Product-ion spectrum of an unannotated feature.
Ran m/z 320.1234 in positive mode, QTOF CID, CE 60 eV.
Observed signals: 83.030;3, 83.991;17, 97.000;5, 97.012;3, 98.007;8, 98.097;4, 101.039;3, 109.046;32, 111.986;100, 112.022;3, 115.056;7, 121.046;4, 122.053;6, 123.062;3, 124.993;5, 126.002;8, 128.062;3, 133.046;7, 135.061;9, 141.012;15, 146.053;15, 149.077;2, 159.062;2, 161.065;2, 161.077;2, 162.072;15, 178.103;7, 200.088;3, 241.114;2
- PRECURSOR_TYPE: [M+H]+
- If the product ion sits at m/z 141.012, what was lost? C11H14FN
- Candidate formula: C16H18FN3OS
- Connectivity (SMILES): CC1CC(c2ccc(F)cc2)CN1C(=O)c1csc(CN)n1
- Library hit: 1-{4-[4-(4-fluorophenyl)-2-methylpyrrolidine-1-carbonyl]-1,3-thiazol-2-yl}methanamine
